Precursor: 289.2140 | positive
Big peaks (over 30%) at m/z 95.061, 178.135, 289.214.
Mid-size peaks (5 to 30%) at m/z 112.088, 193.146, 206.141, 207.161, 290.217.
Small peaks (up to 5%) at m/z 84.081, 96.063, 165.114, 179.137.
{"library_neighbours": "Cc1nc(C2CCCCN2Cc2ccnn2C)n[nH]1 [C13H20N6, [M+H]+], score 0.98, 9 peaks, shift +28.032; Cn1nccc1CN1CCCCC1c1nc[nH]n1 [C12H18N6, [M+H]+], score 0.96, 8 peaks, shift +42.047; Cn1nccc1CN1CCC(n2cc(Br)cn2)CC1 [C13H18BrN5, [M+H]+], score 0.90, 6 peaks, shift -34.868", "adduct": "[M+H]+", "formula": "C15H24N6", "smiles": "CC(C)c1nc(C2CCCCN2Cc2ccnn2C)n[nH]1", "name": "1-[(1-methyl-1H-pyrazol-5-yl)methyl]-2-[5-(propan-2-yl)-1H-1,2,4-triazol-3-yl]piperidine", "instrument": "Bruker timsTOF Pro 2", "collision_energy": "stepped 20/40/60 eV", "ccs": "170.5"}
